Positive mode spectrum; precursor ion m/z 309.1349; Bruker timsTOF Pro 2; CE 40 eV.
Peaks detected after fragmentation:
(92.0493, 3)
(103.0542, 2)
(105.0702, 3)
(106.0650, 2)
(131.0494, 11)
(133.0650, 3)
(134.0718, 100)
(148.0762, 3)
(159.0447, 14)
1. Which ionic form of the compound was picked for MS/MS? [M+H]+
2. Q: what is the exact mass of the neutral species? 308.1273
3. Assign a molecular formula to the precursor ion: C17H17N4O2+
4. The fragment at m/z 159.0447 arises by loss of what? C7H10N4
5. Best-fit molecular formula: C17H16N4O2
6. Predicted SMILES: NC(=O)c1ccc(CCC(=O)Nc2nc3ccccc3[nH]2)cc1
7. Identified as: 4-{2-[(1H-1,3-benzodiazol-2-yl)carbamoyl]ethyl}benzamide
